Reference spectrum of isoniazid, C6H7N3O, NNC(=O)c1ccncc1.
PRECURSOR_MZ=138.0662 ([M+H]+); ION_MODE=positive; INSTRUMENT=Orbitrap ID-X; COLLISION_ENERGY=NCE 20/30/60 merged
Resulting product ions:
42.0337 Th, 44; 51.0227 Th, 65; 52.0305 Th, 34; 56.0493 Th, 27; 66.0336 Th, 64; 78.0337 Th, 82 "C5H4N+"; 79.0414 Th, 353 "C5H5N+"; 93.0447 Th, 115 "C5H5N2+"; 121.0395 Th, 1000 "C6H5N2O+"; 138.0658 Th, 358 "C6H8N3O+"
